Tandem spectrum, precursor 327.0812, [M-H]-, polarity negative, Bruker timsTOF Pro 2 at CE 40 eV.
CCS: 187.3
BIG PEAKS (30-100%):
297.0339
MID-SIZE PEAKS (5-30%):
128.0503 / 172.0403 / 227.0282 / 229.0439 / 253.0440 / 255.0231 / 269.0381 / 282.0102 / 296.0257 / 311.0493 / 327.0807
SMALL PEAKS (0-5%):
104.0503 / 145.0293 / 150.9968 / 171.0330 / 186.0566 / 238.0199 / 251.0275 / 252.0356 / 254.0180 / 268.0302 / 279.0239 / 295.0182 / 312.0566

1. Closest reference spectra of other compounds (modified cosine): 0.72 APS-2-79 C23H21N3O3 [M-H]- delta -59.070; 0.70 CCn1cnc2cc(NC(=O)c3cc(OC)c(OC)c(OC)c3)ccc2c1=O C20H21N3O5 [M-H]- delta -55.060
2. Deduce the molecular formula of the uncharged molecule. C17H16N2O3S
3. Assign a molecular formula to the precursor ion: C17H15N2O3S-
4. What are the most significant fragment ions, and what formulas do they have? 312.0566 C16H12N2O3S-, 311.0493 C16H11N2O3S-, 297.0339 C15H9N2O3S-, 296.0257 C15H8N2O3S-, 279.0239 C15H7N2O2S-, 269.0381 C14H9N2O2S-, 253.0440 C14H9N2OS-
5. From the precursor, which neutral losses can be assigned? CH3 (a methyl radical) to 312.0566
6. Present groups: methoxy; benzene ring; thiophene; pyrimidine
7. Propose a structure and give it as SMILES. COc1cc(C=C(C)c2nc3sccc3c(=O)[nH]2)cc(OC)c1
